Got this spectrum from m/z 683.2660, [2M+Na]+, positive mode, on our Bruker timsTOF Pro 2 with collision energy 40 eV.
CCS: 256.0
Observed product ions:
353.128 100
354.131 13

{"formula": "C18H19FN2O3"}
